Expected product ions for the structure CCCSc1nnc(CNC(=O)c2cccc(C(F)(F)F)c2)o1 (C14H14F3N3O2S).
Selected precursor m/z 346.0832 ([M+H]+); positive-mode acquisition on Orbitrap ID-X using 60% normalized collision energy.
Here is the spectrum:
145.026 -> 28
163.036 -> 6
173.021 -> 100
